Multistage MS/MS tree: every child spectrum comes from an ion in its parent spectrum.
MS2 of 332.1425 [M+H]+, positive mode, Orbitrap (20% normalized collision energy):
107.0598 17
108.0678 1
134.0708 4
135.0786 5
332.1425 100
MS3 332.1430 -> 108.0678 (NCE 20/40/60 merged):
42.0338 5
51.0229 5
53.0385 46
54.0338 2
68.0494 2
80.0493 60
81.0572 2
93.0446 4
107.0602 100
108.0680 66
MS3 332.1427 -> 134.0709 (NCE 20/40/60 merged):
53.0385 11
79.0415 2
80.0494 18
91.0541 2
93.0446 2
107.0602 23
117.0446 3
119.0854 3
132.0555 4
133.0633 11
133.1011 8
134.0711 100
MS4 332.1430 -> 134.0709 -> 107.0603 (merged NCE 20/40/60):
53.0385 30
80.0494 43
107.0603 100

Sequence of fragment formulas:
C17H22N3O2S+ -(C11H14NO2S)-> C6H8N2+
C17H22N3O2S+ -(C10H14O2S)-> C7H8N3+ -(CHN)-> C6H7N2+
Chemical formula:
C17H21N3O2S
Write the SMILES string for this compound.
Cc1cc(C)c(C)c(S(=O)(=O)N2CCc3ncncc3C2)c1C
